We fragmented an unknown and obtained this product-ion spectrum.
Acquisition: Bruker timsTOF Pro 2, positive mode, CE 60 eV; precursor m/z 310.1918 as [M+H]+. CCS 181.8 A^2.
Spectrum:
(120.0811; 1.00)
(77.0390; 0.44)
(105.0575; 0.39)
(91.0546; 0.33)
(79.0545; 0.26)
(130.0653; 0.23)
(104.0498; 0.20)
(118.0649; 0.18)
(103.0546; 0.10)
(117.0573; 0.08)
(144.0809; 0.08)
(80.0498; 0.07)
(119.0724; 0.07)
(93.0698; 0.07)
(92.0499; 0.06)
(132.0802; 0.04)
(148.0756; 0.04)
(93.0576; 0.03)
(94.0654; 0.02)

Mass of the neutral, [M+H]+ basis: 310.1918 - 1.0073 = 309.1845 Da
Of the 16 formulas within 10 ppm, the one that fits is C19H23N3O (+1.3 ppm, RDBE 10).
Observed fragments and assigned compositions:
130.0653 C9H8N+, loss of C10H16N2O
120.0811 C8H10N+, loss of C11H14N2O
105.0575 C7H7N+, loss of C12H17N2O
104.0498 C7H6N+, loss of C12H18N2O
91.0546 C7H7+, loss of C12H17N3O
79.0545 C6H7+, loss of C13H17N3O
77.0390 C6H5+, loss of C13H19N3O; phenyl
Parts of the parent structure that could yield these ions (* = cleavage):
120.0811 *c1cccc(N(C)C)c1
79.0545 *c1cccc(*)c1
77.0390 *c1cccc(*)c1
Structure: CN(C)c1cccc(C(=O)N2CCC(c3ccncc3)CC2)c1 (C19H23N3O).
